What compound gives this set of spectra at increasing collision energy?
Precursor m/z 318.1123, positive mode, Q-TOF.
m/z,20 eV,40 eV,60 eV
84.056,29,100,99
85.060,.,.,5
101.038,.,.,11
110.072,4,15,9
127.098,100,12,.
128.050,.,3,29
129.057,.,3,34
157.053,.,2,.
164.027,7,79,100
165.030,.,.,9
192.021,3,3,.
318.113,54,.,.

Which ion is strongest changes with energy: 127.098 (C5H11N4+) at the low end, 164.027 (C9H7ClN+) at the high end.
1. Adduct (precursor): [M+H]+
2. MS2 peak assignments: 164.027 C9H7ClN+; 129.057 C9H7N+; 128.050 C9H6N+; 127.098 C5H11N4+; 110.072 C5H8N3+; 101.038 C8H5+; 84.056 C3H6N3+
3. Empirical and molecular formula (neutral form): C15H16ClN5O
4. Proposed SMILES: CC(NC(=O)Cc1c[nH]c2cc(Cl)ccc12)c1nncn1C
